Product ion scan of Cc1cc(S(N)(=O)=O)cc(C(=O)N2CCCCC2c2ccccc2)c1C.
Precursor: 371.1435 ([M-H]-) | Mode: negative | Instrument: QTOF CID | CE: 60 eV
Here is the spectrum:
79.9793; 999 [H2NO2S-]
118.0648; 434 [C8H8N-]
183.0348; 987 [C8H9NO2S-]
190.0785; 35
300.0736; 498
336.0622; 37
